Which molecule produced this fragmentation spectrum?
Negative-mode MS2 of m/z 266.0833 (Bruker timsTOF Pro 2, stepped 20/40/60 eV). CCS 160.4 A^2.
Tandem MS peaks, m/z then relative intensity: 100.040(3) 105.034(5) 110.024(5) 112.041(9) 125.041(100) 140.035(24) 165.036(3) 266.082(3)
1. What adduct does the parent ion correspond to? [M-H]-
2. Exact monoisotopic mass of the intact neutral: 267.0907
3. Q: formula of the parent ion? C13H13FNO4-
4. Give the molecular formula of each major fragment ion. 140.035 C6H6NO3-; 125.041 C7H6FO-; 110.024 C5H4NO2-
5. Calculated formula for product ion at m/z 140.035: C6H6NO3-
6. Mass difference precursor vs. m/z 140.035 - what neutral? C7H7FO
7. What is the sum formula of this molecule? C13H14FNO4
8. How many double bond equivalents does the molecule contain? 7
9. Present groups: carboxylic acid, amide, benzene ring, aryl fluoride
10. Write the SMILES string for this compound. Cc1ccc(F)c(OCC(=O)NC2(C(=O)O)CC2)c1
